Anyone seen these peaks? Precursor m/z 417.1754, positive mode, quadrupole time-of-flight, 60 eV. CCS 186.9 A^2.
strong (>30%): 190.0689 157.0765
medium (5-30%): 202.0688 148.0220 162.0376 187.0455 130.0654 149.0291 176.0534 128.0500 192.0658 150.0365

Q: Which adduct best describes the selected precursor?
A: [M+H]+
Q: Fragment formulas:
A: 202.0688 C12H12NS+; 190.0689 C11H12NS+; 162.0376 C9H8NS+; 157.0765 C10H9N2+; 148.0220 C8H6NS+
Q: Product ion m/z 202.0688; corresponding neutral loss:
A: C12H13N3O
Q: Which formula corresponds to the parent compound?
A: C24H24N4OS
Q: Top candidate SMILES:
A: O=C(CCc1cnn(-c2ccccc2)c1)N1CCCC(c2nc3ccccc3s2)C1
Q: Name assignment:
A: 1-[3-(1,3-benzothiazol-2-yl)piperidin-1-yl]-3-(1-phenyl-1H-pyrazol-4-yl)propan-1-one
